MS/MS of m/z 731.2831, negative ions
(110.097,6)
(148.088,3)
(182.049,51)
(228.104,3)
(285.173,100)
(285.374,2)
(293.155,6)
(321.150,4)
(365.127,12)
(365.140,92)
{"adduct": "[2M-H]-", "neutral_mass": "366.1459", "formula": "C17H23ClN4O3", "fragments": "285.173 C16H21N4O-, 182.049 C8H9ClN3-, 110.097 C7H12N-", "groups": "carboxylic acid; amide; pyrrolidine; pyrimidine; aryl chloride", "smiles": "CC1CCC(NC(=O)c2nc(N3CCCC3)ncc2Cl)(C(=O)O)CC1", "instrument": "Bruker timsTOF Pro 2", "collision_energy": "60 eV", "ccs": "259.2"}
